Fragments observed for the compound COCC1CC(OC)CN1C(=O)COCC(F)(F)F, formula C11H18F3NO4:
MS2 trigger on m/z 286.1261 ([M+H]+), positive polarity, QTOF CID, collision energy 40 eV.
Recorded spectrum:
# major
82.065	113.021	114.092
# moderate
94.065	126.092	154.048	194.079	254.100
